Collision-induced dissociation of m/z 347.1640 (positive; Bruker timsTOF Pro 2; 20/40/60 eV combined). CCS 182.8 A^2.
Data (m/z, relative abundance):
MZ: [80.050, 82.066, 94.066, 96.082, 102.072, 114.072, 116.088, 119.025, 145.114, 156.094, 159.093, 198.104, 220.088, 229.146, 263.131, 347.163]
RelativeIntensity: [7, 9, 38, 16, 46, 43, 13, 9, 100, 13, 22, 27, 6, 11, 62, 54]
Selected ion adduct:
[M+H]+
Monoisotopic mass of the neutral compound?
346.1554
What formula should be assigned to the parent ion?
C16H20FN6O2+
Which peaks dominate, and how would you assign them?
263.131 C13H16FN4O+, 198.104 C9H13FN3O+, 145.114 C7H14FN2+, 114.072 C6H9FN+, 102.072 C5H9FN+
Which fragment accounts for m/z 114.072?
C6H9FN+
Formula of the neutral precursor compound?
C16H19FN6O2
Determine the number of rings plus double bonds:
10
Which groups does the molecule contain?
amide, tertiary amine, nitrile, pyrrolidine
Elucidated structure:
c1[nH]c(C(=O)N(C)CC2CC(F)CN2Cc2noc(C)n2)cc1C#N
